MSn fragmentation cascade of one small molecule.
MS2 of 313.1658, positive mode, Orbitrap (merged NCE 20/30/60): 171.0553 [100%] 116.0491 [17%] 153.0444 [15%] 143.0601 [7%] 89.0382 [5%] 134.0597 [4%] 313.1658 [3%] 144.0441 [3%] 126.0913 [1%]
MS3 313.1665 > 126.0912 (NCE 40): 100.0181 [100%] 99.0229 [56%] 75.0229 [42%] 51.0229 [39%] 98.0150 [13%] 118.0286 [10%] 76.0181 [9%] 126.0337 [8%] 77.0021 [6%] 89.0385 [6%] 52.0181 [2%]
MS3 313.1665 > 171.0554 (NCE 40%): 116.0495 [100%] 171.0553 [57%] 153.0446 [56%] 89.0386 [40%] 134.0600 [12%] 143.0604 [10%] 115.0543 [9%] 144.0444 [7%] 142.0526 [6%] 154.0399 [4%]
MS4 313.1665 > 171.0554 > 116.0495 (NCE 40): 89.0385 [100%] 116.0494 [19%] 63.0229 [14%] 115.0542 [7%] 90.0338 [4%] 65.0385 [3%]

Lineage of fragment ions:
C17H21N4O2+ -(C10H9N3O)-> C7H12NO+
C17H21N4O2+ -(C7H14N2O)-> C10H7N2O+ -(C2HNO)-> C8H6N+
Question: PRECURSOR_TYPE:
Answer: [M+H]+
Question: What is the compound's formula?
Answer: C17H20N4O2
Question: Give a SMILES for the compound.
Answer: c1n[nH]cc1-c1ccccc1C(=O)NC1CCN(C(C)=O)CC1
Question: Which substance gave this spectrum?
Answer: N-(1-acetylpiperidin-4-yl)-2-(1H-pyrazol-4-yl)benzamide
